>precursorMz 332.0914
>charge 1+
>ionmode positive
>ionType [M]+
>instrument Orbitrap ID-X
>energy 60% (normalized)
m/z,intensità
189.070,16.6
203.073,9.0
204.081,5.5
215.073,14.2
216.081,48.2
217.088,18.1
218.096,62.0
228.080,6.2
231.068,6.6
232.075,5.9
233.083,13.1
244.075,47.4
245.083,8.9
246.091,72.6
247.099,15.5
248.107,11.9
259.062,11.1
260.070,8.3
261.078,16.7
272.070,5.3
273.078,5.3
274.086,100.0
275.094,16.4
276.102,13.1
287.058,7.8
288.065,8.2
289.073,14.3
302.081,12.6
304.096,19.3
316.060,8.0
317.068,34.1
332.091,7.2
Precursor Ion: C20H14NO4+
Fragments: 317.068 C19H11NO4+, 304.096 C19H14NO3+, 275.094 C18H13NO2+, 274.086 C18H12NO2+, 261.078 C17H11NO2+, 247.099 C17H13NO+, 246.091 C17H12NO+, 244.075 C17H10NO+
Formula: C20H14NO4+
Np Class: Alkaloids / Tyrosine alkaloids
Groups: benzene ring; pyridine
Name: Sanguinarine
Smiles: C[n+]1cc2c3c(ccc2c2ccc4cc5c(cc4c21)OCO5)OCO3
